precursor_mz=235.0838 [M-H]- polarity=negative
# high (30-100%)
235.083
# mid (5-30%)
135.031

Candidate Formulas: C10H12N4O3 (+0.6 ppm), C8H14F2N4S (+1.5 ppm), C7H13FN4O4 (-4.3 ppm); 4 CHNOPSFCl formulas within 5 ppm
Formula: C10H12N4O3
Fragments: 135.031 C5H3N4O-
Class: Purine 2,3-dideoxyribonucleosides
Groups: alcohol; imidazole; pyrimidine
Smiles: O=c1nc[nH]c2c1ncn2C1CCC(CO)O1
Name: didanosine
Instrument: Orbitrap ID-X
Collision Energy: 20% (normalized)
